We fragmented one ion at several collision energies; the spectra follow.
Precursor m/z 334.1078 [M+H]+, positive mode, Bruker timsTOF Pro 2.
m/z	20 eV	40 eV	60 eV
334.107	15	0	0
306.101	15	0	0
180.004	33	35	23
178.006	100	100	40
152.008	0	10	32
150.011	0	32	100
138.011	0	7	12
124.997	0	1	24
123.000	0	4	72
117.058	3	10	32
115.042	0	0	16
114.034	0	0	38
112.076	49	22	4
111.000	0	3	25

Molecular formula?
C15H16ClN5O2
Structure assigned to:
1-(2-chlorophenyl)-N-(2-methyl-6-oxopiperidin-3-yl)-1H-1,2,3-triazole-4-carboxamide
Molecular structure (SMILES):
CC1NC(=O)CCC1NC(=O)c1cn(-c2ccccc2Cl)nn1
